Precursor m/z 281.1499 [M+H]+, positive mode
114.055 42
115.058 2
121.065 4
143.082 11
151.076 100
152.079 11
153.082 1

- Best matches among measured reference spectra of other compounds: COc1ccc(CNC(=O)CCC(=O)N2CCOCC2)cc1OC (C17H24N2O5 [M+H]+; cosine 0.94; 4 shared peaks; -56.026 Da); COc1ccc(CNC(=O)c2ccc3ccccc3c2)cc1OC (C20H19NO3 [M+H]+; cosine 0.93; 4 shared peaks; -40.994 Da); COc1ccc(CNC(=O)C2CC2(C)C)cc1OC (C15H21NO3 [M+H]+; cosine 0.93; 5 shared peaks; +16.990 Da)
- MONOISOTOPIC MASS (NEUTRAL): 280.1423
- Provide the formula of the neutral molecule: C14H20N2O4
- Which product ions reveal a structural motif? 121.065 = methoxybenzyl
- Groups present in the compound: methoxy; urea; benzene ring; morpholine
- Enter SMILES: COc1ccc(CNC(=O)N2CCOCC2)c(OC)c1
- Instrument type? Bruker timsTOF Pro 2
- CE: 20 eV
- CCS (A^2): 165.7
